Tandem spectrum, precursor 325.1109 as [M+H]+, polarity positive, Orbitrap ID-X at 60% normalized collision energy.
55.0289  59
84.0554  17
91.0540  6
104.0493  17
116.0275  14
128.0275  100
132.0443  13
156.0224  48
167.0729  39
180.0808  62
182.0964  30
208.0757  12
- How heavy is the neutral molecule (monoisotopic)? 324.1045
- Neutral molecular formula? C17H16N4OS
- What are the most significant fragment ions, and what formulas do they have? 182.0964 C13H12N+, 180.0808 C13H10N+, 167.0729 C12H9N+, 156.0224 C5H6N3OS+, 128.0275 C4H6N3S+, 116.0275 C3H6N3S+, 104.0493 C7H6N+, 84.0554 C3H6N3+
- what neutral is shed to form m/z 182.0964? C4H5N3OS
- SMILES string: Cn1cnnc1SCC(=O)N(c1ccccc1)c1ccccc1
